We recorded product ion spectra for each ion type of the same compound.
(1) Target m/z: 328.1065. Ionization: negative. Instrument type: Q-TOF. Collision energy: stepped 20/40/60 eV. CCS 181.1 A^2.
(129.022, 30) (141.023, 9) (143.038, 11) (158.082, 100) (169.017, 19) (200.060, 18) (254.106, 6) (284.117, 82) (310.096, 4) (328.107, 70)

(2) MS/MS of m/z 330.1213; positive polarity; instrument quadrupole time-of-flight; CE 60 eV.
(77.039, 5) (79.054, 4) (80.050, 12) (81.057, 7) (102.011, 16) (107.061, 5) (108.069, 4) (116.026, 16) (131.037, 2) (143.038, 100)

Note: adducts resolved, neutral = 329.1138 from 328.1065 as [M-H]-; 329.1140 from 330.1213 as [M+H]+.
Composition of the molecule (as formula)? C14H20ClN3O4. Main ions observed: from the [M+H]+ precursor, 143.038 C6H8ClN2+; 108.069 C6H8N2+; 107.061 C6H7N2+; 81.057 C5H7N+; 80.050 C5H6N+. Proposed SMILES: Cc1nn(CC(=O)N(CC(=O)O)C2CCOCC2)c(C)c1Cl.
